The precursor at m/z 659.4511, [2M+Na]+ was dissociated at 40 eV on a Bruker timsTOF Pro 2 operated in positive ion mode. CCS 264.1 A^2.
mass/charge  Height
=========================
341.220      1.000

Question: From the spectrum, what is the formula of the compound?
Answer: C19H30N2O2
Question: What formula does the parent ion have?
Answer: C38H60N4NaO4+
Question: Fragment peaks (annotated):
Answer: 341.220 C19H30N2NaO2+
